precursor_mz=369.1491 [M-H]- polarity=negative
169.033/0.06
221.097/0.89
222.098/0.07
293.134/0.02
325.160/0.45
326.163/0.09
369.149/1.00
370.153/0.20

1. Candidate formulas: C17H26N2O5S (+0.4 ppm), C25H22O3 (-1.4 ppm), C13H28ClN4O4P (+7.3 ppm), C12H23F5N2O5 (+9.9 ppm); 83 CHNOPSFCl formulas within 10 ppm
2. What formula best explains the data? C17H26N2O5S
3. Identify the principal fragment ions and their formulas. 325.160 C16H25N2O3S-, 169.033 C8H9O2S-
4. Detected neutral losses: CO2 (carbon dioxide) to 325.160
5. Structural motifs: carboxylic acid; methoxy; tertiary amine; sulfonamide; benzene ring; pyrrolidine
6. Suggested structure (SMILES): COC1CC(CN(C)S(=O)(=O)c2cc(C(=O)O)c(C)cc2C)N(C)C1
7. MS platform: Bruker timsTOF Pro 2
8. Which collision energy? 20 eV
9. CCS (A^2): 185.4
